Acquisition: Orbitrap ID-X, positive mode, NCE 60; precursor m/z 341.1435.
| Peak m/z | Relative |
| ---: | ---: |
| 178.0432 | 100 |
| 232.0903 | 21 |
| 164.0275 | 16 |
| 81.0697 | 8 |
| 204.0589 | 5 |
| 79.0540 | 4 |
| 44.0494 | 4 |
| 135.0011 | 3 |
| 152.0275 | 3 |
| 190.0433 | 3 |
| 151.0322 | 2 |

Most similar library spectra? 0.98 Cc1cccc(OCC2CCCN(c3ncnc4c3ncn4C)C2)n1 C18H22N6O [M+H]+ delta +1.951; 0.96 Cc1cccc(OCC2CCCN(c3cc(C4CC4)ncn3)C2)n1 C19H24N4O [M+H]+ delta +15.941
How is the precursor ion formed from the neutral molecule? [M+H]+
Which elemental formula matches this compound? C18H20N4OS
Ion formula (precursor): C18H21N4OS+
Main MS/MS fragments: 232.0903 C12H14N3S+; 204.0589 C10H10N3S+; 178.0432 C8H8N3S+; 164.0275 C7H6N3S+; 135.0011 C6H3N2S+; 81.0697 C6H9+; 79.0540 C6H7+; 44.0494 C2H6N+
Key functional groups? pyridine; piperidine; thiophene; pyrimidine
Please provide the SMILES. Cc1cccc(OCC2CCCN(c3ncnc4ccsc34)C2)n1
